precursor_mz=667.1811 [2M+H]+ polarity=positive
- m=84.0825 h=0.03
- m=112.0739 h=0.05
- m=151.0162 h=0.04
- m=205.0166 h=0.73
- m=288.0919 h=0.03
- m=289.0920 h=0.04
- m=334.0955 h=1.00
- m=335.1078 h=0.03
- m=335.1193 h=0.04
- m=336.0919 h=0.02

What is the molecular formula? C16H16ClN3O3. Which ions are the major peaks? 334.0955 C16H17ClN3O3+, 205.0166 C10H6ClN2O+, 112.0739 C6H10NO+. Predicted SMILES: CC1(C(=O)O)CCN(C(=O)c2cnn(-c3ccc(Cl)cc3)c2)C1. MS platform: Bruker timsTOF Pro 2. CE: stepped 20/40/60 eV. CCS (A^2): 249.0.
